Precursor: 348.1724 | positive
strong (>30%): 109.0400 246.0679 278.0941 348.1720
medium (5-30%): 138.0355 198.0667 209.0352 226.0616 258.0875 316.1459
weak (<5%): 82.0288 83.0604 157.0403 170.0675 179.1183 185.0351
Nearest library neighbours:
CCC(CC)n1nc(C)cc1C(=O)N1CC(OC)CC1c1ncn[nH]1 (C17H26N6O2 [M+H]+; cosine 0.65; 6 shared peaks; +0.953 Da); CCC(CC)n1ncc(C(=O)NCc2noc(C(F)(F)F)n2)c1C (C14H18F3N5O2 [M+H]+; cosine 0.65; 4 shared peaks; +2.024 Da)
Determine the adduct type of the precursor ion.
[M+H]+
Formula:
C18H22FN3O3
Report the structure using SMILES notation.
CCC(CC)n1ncc(C(=O)Nc2cccc(C(=O)OC)c2F)c1C
Instrument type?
Bruker timsTOF Pro 2
CE:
stepped 20/40/60 eV
CCS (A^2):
181.0
